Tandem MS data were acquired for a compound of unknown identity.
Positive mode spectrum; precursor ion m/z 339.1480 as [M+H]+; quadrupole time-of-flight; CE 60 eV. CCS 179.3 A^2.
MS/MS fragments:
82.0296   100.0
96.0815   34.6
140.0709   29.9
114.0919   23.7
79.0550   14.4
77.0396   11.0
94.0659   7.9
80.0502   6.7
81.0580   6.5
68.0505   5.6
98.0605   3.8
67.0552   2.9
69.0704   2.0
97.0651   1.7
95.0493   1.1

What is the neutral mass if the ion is [M+H]+? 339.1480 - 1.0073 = 338.1407 Da.
We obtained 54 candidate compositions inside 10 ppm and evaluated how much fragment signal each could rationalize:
C15H22N4O3S -1.6 ppm, 100%
C12H20F2N4O5 +1.6 ppm, 100%
C13H16F2N8O -2.3 ppm, 100%
C17H23ClN2O3 +3.0 ppm, 100%
While C17H23ClN2O3 and C15H22N4O3S explain an equal share of the peaks, the assignment goes to C17H23ClN2O3 (+3.0 ppm, RDBE 7).
Working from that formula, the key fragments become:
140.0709 C7H10NO2+, loss of C10H14ClNO
114.0919 C6H12NO+, loss of C11H12ClNO2
96.0815 C6H10N+, loss of C11H14ClNO3
82.0296 C4H4NO+, loss of C13H20ClNO2
79.0550 C6H7+, loss of C11H17ClN2O3
Record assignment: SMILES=CCC(CNC(=O)N1CC2CCC(C1)O2)Oc1ccccc1Cl; formula=C17H23ClN2O3
